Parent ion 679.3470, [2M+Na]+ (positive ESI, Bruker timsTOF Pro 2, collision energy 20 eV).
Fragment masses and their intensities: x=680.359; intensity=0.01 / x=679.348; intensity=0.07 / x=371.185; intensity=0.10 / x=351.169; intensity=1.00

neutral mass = 328.1787
formula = C19H24N2O3
fragments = 351.169 C19H24N2NaO3+
